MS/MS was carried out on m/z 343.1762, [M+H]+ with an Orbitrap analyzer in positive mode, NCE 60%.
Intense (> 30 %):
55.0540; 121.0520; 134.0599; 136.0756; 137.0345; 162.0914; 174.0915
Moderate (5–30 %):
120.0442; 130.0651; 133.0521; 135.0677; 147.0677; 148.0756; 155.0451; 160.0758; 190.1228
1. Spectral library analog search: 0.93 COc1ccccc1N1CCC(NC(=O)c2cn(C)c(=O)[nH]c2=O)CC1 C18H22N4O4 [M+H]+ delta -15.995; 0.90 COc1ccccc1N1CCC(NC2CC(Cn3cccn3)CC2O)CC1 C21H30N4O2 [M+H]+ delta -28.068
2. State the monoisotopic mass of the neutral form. 342.1692
3. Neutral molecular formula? C18H22N4O3
4. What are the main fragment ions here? 190.1228 C12H16NO+; 174.0915 C11H12NO+; 162.0914 C10H12NO+; 137.0345 C6H5N2O2+; 136.0756 C8H10NO+; 134.0599 C8H8NO+; 121.0520 C7H7NO+; 55.0540 C4H7+
5. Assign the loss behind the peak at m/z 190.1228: C6H7N3O2
6. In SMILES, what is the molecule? COc1ccccc1N1CCC(NC(=O)c2ccc(=O)n(C)n2)CC1
